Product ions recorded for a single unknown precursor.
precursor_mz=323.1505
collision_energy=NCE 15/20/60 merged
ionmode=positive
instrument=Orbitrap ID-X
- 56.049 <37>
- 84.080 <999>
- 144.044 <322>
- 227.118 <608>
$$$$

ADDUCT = [M+H]+
FORMULA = C18H18N4O2
SMILES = O=C(c1c[nH]c2ccccc12)N1CCCC(Oc2cccnn2)C1
